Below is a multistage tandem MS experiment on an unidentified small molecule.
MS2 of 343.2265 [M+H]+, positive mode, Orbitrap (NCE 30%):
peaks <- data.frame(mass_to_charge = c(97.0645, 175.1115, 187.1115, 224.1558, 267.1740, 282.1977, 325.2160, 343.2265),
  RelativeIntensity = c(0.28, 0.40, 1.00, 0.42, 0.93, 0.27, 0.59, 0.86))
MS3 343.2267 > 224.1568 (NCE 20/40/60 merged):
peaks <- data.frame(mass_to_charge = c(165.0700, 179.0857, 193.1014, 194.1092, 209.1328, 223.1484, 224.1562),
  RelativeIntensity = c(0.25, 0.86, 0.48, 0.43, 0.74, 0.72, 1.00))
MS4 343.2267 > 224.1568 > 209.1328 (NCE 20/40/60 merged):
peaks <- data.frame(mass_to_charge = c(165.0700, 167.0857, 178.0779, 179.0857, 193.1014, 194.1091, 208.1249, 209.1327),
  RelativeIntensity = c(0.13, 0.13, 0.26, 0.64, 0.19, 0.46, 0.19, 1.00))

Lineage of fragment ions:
C22H31O3+ -(C5H11O3)-> C17H20+ -(CH3)-> C16H17+
formula: C22H30O3
class: Pregnane steroids
smiles: CC(=O)C1(O)CCC2C3C=C(C)C4=CC(=O)CCC4(C)C3CCC21C
name: megestrol
